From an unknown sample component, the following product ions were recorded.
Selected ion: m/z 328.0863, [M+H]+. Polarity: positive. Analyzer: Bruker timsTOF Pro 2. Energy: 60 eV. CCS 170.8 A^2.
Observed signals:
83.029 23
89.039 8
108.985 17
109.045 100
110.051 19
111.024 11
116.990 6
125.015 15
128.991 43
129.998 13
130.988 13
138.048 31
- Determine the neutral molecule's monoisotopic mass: 327.0786
- Which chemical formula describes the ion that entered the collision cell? C14H16ClFN3O3+
- Interpreted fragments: 128.991 C6H3ClF+; 109.045 C7H6F+; 83.029 C5H4F+
- Suggest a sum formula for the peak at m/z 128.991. C6H3ClF+
- Name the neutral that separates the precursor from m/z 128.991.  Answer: C8H13N3O3
- What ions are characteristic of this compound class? 125.015 = chlorobenzyl; 109.045 = fluorobenzyl
- Best-fit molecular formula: C14H15ClFN3O3
- Sum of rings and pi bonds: 8
- Which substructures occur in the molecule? amide; benzene ring; aryl fluoride; aryl chloride
- Please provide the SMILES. Cc1noc(C(C)NC(=O)C(C)Oc2ccc(F)cc2Cl)n1
